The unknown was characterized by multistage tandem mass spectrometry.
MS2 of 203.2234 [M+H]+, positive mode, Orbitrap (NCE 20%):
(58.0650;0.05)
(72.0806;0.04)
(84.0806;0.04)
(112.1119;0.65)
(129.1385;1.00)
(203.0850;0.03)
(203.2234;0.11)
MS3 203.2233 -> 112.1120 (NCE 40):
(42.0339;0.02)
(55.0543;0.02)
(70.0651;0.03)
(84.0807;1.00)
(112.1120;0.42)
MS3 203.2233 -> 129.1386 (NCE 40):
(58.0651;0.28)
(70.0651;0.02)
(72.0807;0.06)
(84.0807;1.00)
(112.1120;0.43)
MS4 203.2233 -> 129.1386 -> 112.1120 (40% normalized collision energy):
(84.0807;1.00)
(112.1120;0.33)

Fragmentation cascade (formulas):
C10H27N4+ -(C3H13N3)-> C7H14N+
C10H27N4+ -(C3H10N2)-> C7H17N2+ -(H3N)-> C7H14N+
1. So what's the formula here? C10H26N4
2. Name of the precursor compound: spermine
3. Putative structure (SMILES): NCCCNCCCCNCCCN
